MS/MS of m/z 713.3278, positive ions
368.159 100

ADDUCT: [2M+Na]+
FORMULA: C18H23N3O4
INSTRUMENT: Bruker timsTOF Pro 2
COLLISION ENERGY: 20 eV
CCS: 260.0
